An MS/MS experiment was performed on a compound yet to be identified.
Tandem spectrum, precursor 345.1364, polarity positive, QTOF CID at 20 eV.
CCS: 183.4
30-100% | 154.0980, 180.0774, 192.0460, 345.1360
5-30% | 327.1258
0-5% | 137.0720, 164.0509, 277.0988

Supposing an [M+H]+ ion, M works out to 345.1364 - 1.0073 = 344.1291 Da.
Q: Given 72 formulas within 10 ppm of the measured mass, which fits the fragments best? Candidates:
C18H21N2O3P +0.4 ppm, 100%
C17H17FN4O3 +1.9 ppm, 100%
C17H20N4O2S -4.6 ppm, 100%
C20H16N4O2 +5.2 ppm, 100%
Tie-break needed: C17H17FN4O3 = C20H16N4O2 on fragment coverage. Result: C17H17FN4O3 (+1.9 ppm, RDBE 11).
Fragment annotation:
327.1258 C17H16FN4O2+, loss of water (H2O)
192.0460 C10H7FNO2+, loss of C7H11N3O
154.0980 C7H12N3O+, loss of C10H6FNO2
These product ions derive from COc1ccc(F)c2[nH]c(C(=O)NC3CC(O)C3n3cccn3)cc12, molecular formula C17H17FN4O3.
